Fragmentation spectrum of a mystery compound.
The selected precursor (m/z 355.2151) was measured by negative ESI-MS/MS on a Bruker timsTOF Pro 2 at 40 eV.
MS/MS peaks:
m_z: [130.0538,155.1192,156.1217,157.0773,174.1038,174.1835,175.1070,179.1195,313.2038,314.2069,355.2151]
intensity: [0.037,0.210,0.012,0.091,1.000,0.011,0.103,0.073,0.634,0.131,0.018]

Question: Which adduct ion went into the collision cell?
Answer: [M-H]-
Question: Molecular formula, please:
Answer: C20H28N4O2
Question: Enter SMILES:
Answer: CC(=O)NC1(C(=O)NCCCc2nc3ccccc3[nH]2)CCC(C)CC1
